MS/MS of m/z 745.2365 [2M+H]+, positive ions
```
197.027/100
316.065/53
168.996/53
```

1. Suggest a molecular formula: C19H20N2O4S
2. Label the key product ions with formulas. 316.065 C16H14NO4S+, 197.027 C9H9O3S+, 168.996 C7H5O3S+
3. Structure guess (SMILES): C(=O)(NC1CC1)c1cccc(NC(=O)c2ccccc2S(=O)(=O)CC)c1
4. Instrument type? Bruker timsTOF Pro 2
5. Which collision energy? 60 eV
6. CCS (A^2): 250.9
